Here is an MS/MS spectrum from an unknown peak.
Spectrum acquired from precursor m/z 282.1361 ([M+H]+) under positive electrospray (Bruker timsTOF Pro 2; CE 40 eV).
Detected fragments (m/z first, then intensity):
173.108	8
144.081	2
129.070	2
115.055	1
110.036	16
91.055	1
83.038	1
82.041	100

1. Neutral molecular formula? C15H15N5O
2. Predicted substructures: amide, nitrile, benzene ring, pyrrolidine
3. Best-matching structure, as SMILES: C(#N)C1CN(C(=O)Cc2nc[nH]n2)CC1c1ccccc1
4. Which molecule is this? (3S,4R)-4-phenyl-1-[2-(1H-1,2,4-triazol-3-yl)acetyl]pyrrolidine-3-carbonitrile
